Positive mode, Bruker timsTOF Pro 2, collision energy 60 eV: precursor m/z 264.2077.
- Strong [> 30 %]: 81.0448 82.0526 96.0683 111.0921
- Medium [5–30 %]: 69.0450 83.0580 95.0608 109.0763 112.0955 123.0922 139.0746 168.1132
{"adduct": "[M+H]+", "formula": "C15H25N3O", "smiles": "CCCc1nccn1CC(=O)NC1CCCCCC1"}
